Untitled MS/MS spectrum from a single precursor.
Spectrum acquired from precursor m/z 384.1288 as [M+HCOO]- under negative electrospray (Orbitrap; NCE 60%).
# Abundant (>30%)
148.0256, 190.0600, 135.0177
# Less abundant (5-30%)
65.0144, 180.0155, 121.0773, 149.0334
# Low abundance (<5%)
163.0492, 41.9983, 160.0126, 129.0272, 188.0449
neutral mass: 339.1307
precursor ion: C16H17F3N5O3-
formula: C15H16F3N5O
rdbe: 9
smiles: Cc1cc(NC(=O)N2CCn3nc(C(F)(F)F)cc3C2)cc(C)n1
